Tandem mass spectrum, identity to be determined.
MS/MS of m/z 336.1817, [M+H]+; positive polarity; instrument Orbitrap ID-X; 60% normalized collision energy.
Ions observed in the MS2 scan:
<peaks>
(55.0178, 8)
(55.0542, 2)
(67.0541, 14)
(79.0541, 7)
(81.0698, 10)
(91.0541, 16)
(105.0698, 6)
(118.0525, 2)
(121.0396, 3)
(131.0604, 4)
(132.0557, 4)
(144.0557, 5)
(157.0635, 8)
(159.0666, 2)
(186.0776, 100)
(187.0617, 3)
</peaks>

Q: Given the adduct [M+H]+, what is the neutral mass? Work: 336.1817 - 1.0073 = 335.1744 Da.
Filtering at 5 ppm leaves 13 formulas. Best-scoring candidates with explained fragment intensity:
C15H26FNO6 0.0 ppm, 74%
C19H21N5O -0.6 ppm, 100%
C13H26ClF4N3 -2.1 ppm, 59%
C16H30FNOS2 -2.6 ppm, 74%
C16H22FN5O2 -4.0 ppm, 100%
Equal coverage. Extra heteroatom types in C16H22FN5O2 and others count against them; C19H21N5O stands (-0.6 ppm, RDBE 12).
Observed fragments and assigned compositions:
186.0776 C9H8N5+, loss of C10H14O
157.0635 C9H7N3+, loss of C10H15N2O
81.0698 C6H9+, loss of C13H13N5O
79.0541 C6H7+, loss of C13H15N5O
67.0541 C5H7+, loss of C14H15N5O
Structure: c1cnc(-n2cccn2)c(-c2noc(C3CC3C3CCCCC3)n2)c1 (C19H21N5O).
